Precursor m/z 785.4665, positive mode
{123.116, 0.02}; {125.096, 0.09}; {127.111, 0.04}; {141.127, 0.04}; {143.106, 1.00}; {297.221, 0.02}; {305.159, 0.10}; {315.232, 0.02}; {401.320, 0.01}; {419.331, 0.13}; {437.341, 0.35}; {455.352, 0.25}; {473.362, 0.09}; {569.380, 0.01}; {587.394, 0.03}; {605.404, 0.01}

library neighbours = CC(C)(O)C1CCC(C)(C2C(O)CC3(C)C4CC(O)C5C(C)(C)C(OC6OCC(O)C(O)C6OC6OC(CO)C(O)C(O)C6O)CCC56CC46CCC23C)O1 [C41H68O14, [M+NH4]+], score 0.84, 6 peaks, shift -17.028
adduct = [M+H]+
formula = C41H68O14
fragments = 455.352 C30H47O3+; 437.341 C30H45O2+; 419.331 C30H43O+; 305.159 C14H25O7+; 143.106 C8H15O2+
class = Steroids and steroid derivatives
name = Isoastragaloside IV
smiles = C(C)(C)(OC1OC(CO)C(O)C(O)C1O)C1CCC(C)(C2C(O)CC3(C)C4CC(O)C5C(C)(C)C(OC6OCC(O)C(O)C6O)CCC56CC46CCC23C)O1
reported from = Astragalus mongholicus, Astragalus membranaceus, Astragalus malacophyllus
instrument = Orbitrap ID-X
collision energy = NCE 15%
